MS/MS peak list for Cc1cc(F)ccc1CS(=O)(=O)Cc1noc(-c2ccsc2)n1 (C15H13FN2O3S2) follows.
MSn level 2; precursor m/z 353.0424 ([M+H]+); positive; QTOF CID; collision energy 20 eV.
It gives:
productMz: [110.990,123.061]
I: [6,100]
ann: [null,"C8H8F+"]
